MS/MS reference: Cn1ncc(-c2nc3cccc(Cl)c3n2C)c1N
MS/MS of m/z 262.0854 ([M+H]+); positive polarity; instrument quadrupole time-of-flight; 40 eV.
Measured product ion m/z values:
dominant (over 30%): 190.018, 191.032, 204.033, 206.049, 219.045, 230.036 [C11H7ClN4+], 246.055 [C11H9ClN5+], 247.062 [C11H10ClN5+], 262.086 [C12H13ClN5+]
intermediate (5 to 30%): 165.022 [C8H6ClN2+], 179.038, 231.043 [C11H8ClN4+]
